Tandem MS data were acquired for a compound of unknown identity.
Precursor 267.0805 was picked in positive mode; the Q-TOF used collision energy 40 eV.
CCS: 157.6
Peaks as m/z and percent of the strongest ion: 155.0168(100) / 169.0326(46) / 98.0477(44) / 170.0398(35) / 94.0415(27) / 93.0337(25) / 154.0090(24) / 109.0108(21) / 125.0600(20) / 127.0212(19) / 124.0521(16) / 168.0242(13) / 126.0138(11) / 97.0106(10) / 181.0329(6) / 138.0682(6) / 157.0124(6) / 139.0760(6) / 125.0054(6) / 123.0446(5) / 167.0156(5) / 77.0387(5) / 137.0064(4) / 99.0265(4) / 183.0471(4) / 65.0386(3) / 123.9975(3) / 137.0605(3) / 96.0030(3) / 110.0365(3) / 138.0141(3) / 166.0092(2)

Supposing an [M+H]+ ion, M works out to 267.0805 - 1.0073 = 266.0732 Da.
For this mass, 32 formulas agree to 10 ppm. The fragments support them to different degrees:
C9H15FN2O4S -1.6 ppm, 98%
C12H14N2O3S +2.7 ppm, 100%
C7H15ClN6OS +5.9 ppm, 97%
Selected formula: C12H14N2O3S (error +2.7 ppm, RDBE 7).
Reading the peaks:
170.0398 C8H10O2S+, loss of C4H5N2O
169.0326 C8H9O2S+, loss of C4H6N2O
155.0168 C7H7O2S+, loss of C5H8N2O
98.0477 C4H6N2O+, loss of C8H9O2S
94.0415 C6H6O+, loss of C6H9N2O2S
Which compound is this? 2-{[(3,4-dimethoxyphenyl)sulfanyl]methyl}-5-methyl-1,3,4-oxadiazole, C12H14N2O3S, SMILES COc1ccc(SCc2nnc(C)o2)cc1OC.
